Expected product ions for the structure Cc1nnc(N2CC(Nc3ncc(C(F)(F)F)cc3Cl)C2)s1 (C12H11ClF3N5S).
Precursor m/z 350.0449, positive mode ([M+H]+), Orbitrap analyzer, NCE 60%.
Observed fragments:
42.034	187	C2H4N+
54.034	527	C3H4N+
67.041	48
86.006	123
95.060	214
99.001	58	C3H3N2S+
113.016	269	C4H5N2S+
154.043	340	C6H8N3S+
197.993	371
199.048	117	C9H6F3N2+
200.056	44	C9H7F3N2+
206.993	123	C7H3ClF3N2+
209.009	37	C7H5ClF3N2+
221.009	54	C8H5ClF3N2+
225.004	56
235.024	999	C9H7ClF3N2+
